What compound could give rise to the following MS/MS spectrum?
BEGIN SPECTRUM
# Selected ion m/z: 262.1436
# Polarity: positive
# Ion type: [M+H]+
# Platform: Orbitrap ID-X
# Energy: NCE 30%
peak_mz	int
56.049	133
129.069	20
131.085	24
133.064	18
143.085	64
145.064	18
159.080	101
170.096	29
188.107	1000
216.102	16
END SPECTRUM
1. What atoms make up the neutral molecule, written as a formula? C15H19NO3
2. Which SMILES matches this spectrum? CCOC(=O)CN1C(=O)CC(c2ccccc2)C1C
